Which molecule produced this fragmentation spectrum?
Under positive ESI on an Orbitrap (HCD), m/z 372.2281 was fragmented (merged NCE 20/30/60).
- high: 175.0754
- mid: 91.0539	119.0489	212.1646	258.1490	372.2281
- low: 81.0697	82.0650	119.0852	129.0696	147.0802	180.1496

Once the [M+H]+ adduct is accounted for, M = 372.2281 - 1.0073 = 371.2208 Da.
A 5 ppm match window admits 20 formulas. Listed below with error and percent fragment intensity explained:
C21H29N3O3 -0.2 ppm, 100%
C14H29N9OS -2.0 ppm, 100%
C16H30ClN7O +2.1 ppm, 92%
C15H30N7O2P +2.6 ppm, 100%
C14H26FN9O2 +4.0 ppm, 100%
Result: C21H29N3O3 (-0.2 ppm, RDBE 9). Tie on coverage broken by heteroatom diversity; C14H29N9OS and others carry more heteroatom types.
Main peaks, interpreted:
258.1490 C16H20NO2+, loss of C5H10N2O
175.0754 C11H11O2+, loss of C10H19N3O
147.0802 C10H11O+, loss of C11H19N3O2
119.0489 C8H7O+, loss of C13H23N3O2
91.0539 C7H7+, loss of C14H23N3O3; benzyl/tropylium
82.0650 C5H8N+, loss of C16H22N2O3
81.0697 C6H9+, loss of C15H21N3O3
Each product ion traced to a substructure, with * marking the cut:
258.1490 *C1CCN(C(=O)c2cccc(C3CCOC3)c2)CC1
175.0754 *C(=O)c1cccc(C2CCOC2)c1
147.0802 *c1cccc(C2CCOC2)c1
82.0650 *C1CCN(*)CC1
The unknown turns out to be 1-ethyl-3-{1-[3-(oxolan-3-yl)benzoyl]piperidin-4-yl}imidazolidin-2-one; its formula is C21H29N3O3 and its SMILES is CCN1CCN(C2CCN(C(=O)c3cccc(C4CCOC4)c3)CC2)C1=O.
Exact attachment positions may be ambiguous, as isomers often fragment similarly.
